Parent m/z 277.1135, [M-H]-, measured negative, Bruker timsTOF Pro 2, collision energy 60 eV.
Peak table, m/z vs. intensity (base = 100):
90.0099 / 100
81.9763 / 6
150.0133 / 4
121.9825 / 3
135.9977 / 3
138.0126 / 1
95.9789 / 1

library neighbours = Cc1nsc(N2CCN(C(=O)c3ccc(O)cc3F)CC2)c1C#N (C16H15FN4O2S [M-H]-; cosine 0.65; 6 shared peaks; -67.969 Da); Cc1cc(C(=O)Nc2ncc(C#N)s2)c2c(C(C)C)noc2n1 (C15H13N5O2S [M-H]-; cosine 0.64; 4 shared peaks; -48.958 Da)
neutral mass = 278.1201
formula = C13H18N4OS
precursor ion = C13H17N4OS-
fragments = 150.0133 C6H4N3S-; 121.9825 C4N3S-
smiles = Cc1nsc(NCCN2CC3CCC(C2)O3)c1C#N
